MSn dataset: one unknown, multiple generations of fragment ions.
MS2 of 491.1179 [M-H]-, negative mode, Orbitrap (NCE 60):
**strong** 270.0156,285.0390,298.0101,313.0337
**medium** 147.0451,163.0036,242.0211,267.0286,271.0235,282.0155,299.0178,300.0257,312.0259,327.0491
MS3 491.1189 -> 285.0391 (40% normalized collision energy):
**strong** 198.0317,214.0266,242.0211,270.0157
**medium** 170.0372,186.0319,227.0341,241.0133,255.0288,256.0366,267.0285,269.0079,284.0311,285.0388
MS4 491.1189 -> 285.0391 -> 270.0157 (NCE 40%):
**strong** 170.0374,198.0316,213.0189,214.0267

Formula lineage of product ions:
C23H23O12- -(C8H14O6)-> C15H9O6- -(CH3)-> C14H6O6-
Neutral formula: C23H24O12. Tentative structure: COc1cc(-c2cc(=O)c3c(O)c(OC)c(OC4OC(CO)C(O)C(O)C4O)cc3o2)ccc1O. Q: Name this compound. jaceoside. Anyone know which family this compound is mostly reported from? Asteraceae.
